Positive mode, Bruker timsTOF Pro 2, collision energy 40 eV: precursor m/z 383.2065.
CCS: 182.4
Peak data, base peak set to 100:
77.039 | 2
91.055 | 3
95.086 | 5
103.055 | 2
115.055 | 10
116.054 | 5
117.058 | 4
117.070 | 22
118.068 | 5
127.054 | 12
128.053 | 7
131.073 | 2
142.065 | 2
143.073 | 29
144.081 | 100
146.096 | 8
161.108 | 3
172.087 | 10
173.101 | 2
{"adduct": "[M+H]+", "formula": "C19H25F3N4O", "smiles": "CC(NCC1CCCCC1OCC(F)(F)F)c1ccccc1-n1ccnn1"}
